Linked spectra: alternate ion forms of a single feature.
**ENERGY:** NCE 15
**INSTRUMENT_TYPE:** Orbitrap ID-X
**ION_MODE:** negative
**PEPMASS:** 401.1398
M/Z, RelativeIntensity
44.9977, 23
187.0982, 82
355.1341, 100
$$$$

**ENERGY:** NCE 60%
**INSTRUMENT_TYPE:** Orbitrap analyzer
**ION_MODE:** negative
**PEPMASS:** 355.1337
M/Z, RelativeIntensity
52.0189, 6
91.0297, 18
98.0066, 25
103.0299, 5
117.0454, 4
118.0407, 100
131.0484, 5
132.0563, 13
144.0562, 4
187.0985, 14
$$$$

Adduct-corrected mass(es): 356.1416 from 401.1398 as [M+HCOO]-, 356.1410 from 355.1337 as [M-H]-.
Q: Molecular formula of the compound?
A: C17H20N6OS
Q: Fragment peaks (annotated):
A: from the [M-H]- precursor, 187.0985 C10H11N4-, 132.0563 C7H6N3-, 118.0407 C6H4N3-, 98.0066 C4H4NS-, 91.0297 C5H3N2-
Q: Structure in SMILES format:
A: Cc1csc(C(C)NC(=O)N2CCN(c3ccc(C#N)cn3)CC2)n1
Q: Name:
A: 4-(5-cyanopyridin-2-yl)-N-[1-(4-methyl-1,3-thiazol-2-yl)ethyl]piperazine-1-carboxamide
